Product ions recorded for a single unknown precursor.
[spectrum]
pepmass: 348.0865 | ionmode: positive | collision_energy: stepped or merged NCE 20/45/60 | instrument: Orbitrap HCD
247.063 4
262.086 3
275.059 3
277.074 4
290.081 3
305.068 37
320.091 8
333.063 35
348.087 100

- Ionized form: [M+H]+
- Uncharged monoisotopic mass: 347.0794
- What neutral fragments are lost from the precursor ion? CH3 (a methyl radical) to 333.063, CO (carbon monoxide) to 320.091
- Best-fit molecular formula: C20H13NO5
- What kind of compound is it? Quinolines and derivatives
- Notes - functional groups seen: benzene ring; pyridine
- Annotated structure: Cn1c(=O)c2c3c(ccc2c2ccc4cc5c(cc4c21)OCO5)OCO3
- Library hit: Hydroxysanguinarine
